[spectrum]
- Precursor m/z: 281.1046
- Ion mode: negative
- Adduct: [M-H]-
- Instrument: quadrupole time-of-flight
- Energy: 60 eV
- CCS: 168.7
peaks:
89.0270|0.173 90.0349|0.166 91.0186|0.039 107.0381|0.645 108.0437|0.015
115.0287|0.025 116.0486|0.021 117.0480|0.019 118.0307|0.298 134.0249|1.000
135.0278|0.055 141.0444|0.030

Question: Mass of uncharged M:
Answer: 282.1117
Question: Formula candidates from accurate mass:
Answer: C15H14N4O2 (+0.7 ppm), C12H23FO2S2 (-1.7 ppm), C10H15ClN8 (+3.7 ppm), C8H11FN10O (+6.2 ppm); 27 CHNOPSFCl formulas within 10 ppm
Question: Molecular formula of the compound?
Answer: C15H14N4O2
Question: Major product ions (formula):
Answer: 134.0249 C7H4NO2-, 118.0307 C7H4NO-, 91.0186 C6H3O-, 90.0349 C6H4N-, 89.0270 C6H3N-
Question: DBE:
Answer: 11
Question: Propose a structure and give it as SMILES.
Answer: CCn1nnc2cc(C(=O)Nc3ccccc3O)ccc21
